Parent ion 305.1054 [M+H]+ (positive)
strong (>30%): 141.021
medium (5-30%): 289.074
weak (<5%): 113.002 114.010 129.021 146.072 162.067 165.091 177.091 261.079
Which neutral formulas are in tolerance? C9H16F4N4OS (+0.1 ppm), C16H17ClN2O2 (+0.9 ppm), C11H20ClF3N2S (-2.2 ppm), C11H18Cl2N6 (+3.7 ppm); 24 CHNOPSFCl formulas within 5 ppm
Which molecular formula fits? C16H17ClN2O2
Which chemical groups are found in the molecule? methoxy; benzene ring; pyridine; aryl chloride
Annotated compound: 2-(3-chloropyridin-4-yl)-6,7-dimethoxy-1,2,3,4-tetrahydroisoquinoline
Structure, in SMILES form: COc1cc2c(cc1OC)CN(c1ccncc1Cl)CC2
Instrument: Orbitrap ID-X
CE: NCE 60%
